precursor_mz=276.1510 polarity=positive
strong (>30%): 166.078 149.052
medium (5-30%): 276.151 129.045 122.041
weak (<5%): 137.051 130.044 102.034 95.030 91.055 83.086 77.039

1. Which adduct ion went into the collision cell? [M+H]+
2. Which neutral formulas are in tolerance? C15H18FN3O (+1.2 ppm), C18H17N3 (+5.4 ppm), C15H21N3S (-6.9 ppm), C9H20F3N3O3 (-7.1 ppm); 12 CHNOPSFCl formulas within 10 ppm
3. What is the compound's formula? C15H18FN3O
4. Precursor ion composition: C15H19FN3O+
5. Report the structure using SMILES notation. O=C(CCCC1CC1)NCc1nc2c(F)cccc2[nH]1
6. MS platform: Bruker timsTOF Pro 2
7. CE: 20/40/60 eV combined
8. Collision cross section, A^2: 168.8
